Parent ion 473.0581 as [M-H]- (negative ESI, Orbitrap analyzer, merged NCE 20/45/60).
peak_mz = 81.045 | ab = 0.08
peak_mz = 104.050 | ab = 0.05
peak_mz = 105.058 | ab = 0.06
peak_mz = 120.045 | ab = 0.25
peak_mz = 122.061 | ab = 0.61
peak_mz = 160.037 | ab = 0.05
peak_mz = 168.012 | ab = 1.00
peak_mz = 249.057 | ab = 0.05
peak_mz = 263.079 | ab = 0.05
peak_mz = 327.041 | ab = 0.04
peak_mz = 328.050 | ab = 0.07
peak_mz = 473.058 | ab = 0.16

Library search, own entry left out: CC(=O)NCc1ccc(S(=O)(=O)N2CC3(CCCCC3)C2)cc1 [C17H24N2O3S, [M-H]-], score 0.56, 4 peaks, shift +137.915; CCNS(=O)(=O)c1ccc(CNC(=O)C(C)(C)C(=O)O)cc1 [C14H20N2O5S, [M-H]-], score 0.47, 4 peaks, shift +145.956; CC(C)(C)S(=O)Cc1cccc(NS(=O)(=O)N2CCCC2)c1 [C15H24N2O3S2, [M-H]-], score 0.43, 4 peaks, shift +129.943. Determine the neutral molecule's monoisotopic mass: 474.0643. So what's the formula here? C18H17F3N4O4S2. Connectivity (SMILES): Cc1ccc(NS(=O)(=O)c2ccn(C)n2)cc1S(=O)(=O)Nc1cccc(C(F)(F)F)c1.
